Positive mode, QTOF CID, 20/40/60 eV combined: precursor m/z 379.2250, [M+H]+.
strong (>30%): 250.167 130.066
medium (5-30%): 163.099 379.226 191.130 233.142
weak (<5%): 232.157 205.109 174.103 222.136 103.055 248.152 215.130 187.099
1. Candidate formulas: C10H29ClF2N10O (-1.4 ppm), C21H26N6O (+2.4 ppm), C18H36ClN2O2P (-6.8 ppm), C19H36Cl2N2O (-7.3 ppm); 44 CHNOPSFCl formulas within 10 ppm
2. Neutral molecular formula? C21H26N6O
3. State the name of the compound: 4-[(3R)-3-{[(1H-indol-7-yl)methyl]amino}pyrrolidin-1-yl]-N,5,6-trimethylpyrimidine-2-carboxamide
4. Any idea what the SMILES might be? CNC(=O)c1nc(C)c(C)c(N2CCC(NCc3cccc4cc[nH]c34)C2)n1
